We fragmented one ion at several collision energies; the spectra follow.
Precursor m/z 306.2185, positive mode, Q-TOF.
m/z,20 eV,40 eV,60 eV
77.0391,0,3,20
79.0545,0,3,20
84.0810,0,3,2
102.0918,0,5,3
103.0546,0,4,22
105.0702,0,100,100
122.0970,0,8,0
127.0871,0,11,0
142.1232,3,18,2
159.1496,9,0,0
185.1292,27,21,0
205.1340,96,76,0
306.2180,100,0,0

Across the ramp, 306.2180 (C17H28N3O2+) is the base peak at the low end and 105.0702 (C8H9+) at the high end.
ADDUCT: [M+H]+
FRAGMENTS: 205.1340 C12H17N2O+; 185.1292 C9H17N2O2+; 142.1232 C8H16NO+; 127.0871 C6H11N2O+; 105.0702 C8H9+; 103.0546 C8H7+; 79.0545 C6H7+; 77.0391 C6H5+
FORMULA: C17H27N3O2
SMILES: C1(C)COCCN1C(C)CNC(=O)NCCc1ccccc1
